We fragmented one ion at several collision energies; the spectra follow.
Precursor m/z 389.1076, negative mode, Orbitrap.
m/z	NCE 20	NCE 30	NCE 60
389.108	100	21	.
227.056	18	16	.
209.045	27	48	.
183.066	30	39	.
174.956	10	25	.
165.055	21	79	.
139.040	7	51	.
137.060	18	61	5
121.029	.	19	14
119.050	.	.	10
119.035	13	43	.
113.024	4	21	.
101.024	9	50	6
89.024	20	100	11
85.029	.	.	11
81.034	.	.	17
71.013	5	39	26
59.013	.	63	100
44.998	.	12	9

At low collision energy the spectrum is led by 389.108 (C16H21O11-); at high energy, 59.013 (C2H3O2-) takes over.
Fragmented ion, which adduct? [M-H]-. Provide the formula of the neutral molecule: C16H22O11. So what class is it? Prenol lipids / Terpene glycosides. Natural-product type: Terpenoids > Monoterpenoids > Iridoids monoterpenoids. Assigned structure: O=C(O)C1=COC(OC2OC(CO)C(O)C(O)C2O)C2C(CO)=CC(O)C12. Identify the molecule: Deacetylasperulosidic acid.
